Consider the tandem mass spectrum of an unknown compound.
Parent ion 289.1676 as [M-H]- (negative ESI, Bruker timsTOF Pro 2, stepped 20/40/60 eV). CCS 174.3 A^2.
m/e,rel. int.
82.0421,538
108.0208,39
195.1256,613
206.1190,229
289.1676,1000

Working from [M-H]-: M = 289.1676 + 1.0073 = 290.1749 Da.
Taking C15H22N4O2 from the 11 candidates at 10 ppm (+2.1 ppm error, RDBE 7).
Working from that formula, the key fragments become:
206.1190 C12H16NO2-, loss of C3H5N3
195.1256 C9H15N4O-, loss of C6H6O
108.0208 C4H2N3O-, loss of C11H19NO
82.0421 C3H4N3-, loss of C12H17NO2
Fragment-to-structure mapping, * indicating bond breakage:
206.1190 *C(=O)C(CC(C)C)NC(=O)C1CC=CC1
195.1256 *NC(CC(C)C)C(=O)Nc1cc[nH]n1
108.0208 *C(=O)Nc1cc[nH]n1
82.0421 *Nc1cc[nH]n1
Formula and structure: C15H22N4O2; C1=CCC(C(=O)NC(CC(C)C)C(=O)Nc2cc[nH]n2)C1
